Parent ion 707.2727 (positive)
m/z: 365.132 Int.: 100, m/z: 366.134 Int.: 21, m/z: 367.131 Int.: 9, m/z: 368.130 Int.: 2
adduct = [2M+Na]+
formula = C16H23FN2O3S
instrument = Bruker timsTOF Pro 2
collision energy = 20 eV
ccs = 260.1
